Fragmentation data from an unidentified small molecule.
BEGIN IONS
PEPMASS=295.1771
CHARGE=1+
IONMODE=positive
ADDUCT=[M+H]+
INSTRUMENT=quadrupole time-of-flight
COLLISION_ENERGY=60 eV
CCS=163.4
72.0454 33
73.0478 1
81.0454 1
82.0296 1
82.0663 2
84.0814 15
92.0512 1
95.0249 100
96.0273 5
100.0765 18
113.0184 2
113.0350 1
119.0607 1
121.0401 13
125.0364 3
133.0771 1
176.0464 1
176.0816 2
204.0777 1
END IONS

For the [M+H]+ case the neutral comes to 295.1771 - 1.0073 = 294.1698 Da.
13 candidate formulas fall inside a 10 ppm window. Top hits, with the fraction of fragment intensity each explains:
C11H23FN4O4 -1.7 ppm, 89%
C14H22N4O3 +2.2 ppm, 95%
C12H27N2O4P -3.5 ppm, 89%
C8H23N8O2P +5.7 ppm, 86%
The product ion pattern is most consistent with C14H22N4O3 (mass error +2.2 ppm, RDBE 6).
Taking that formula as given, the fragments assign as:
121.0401 C6H5N2O+, loss of C8H18N2O2
100.0765 C5H10NO+, loss of C9H13N3O2
95.0249 C4H3N2O+, loss of C10H20N2O2
84.0814 C5H10N+, loss of C9H13N3O3; tetrahydropyridinium (piperidine type)
72.0454 C3H6NO+, loss of C11H17N3O2
Parts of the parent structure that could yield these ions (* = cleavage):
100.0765 *C(=O)N(CC)CC
95.0249 *C(=O)c1ccn(*)n1
84.0814 *C1CCN(*)CC1
So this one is 1-[1-(diethylcarbamoyl)piperidin-4-yl]-1H-pyrazole-3-carboxylic acid, C14H22N4O3, with SMILES CCN(CC)C(=O)N1CCC(n2ccc(C(=O)O)n2)CC1.
